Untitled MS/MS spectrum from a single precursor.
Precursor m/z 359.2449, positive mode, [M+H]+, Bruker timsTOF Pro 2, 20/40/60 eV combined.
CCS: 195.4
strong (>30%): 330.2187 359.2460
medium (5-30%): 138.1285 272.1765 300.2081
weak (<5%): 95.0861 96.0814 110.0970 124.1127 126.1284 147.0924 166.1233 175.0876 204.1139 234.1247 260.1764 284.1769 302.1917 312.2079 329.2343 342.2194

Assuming [M+H]+, what neutral mass results? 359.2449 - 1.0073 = 358.2376 Da.
Tolerance 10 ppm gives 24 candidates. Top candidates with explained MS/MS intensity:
C11H32FN8O2P +1.8 ppm, 70%
C20H30N4O2 +2.1 ppm, 96%
C10H28F2N10O2 +3.2 ppm, 82%
C15H31ClN8 +4.5 ppm, 64%
C15H30F4N4O +5.7 ppm, 78%
Highest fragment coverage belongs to C20H30N4O2, which deviates by +2.1 ppm and has RDBE 8.
Peak-by-peak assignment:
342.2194 C20H28N3O2+, loss of ammonia (H3N)
330.2187 C19H28N3O2+, loss of CH3N
312.2079 C19H26N3O+, loss of CH5NO
300.2081 C18H26N3O+, loss of C2H5NO
272.1765 C16H22N3O+, loss of C4H9NO
138.1285 C9H16N+, loss of C11H15N3O2
124.1127 C8H14N+, loss of C12H17N3O2
Verdict: O=C(Cn1cnc2c1CCNC21CCOCC1)N1CCC2(CCC2)CC1 (formula C20H30N4O2).
